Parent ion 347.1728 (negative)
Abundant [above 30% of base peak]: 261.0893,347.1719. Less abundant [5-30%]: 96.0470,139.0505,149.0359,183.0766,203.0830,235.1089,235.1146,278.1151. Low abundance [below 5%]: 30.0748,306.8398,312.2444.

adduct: [M-H]-
neutral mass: 348.1798
candidate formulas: C17H24N4O4 (+0.9 ppm), C11H26F2N4O6 (-5.6 ppm), C8H23F3N10S (+6.0 ppm); 38 CHNOPSFCl formulas within 10 ppm
formula: C17H24N4O4
fragments: 235.1089 C12H15N2O3-, 203.0830 C11H11N2O2-, 149.0359 C7H5N2O2-, 139.0505 C6H7N2O2-, 96.0470 C5H6NO-
rdbe: 8
smiles: Cc1noc(C)c1C(=O)NC(c1nc(C(C)C)no1)C1CCOCC1
instrument: Bruker timsTOF Pro 2
collision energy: 20/40/60 eV combined
ccs: 196.2
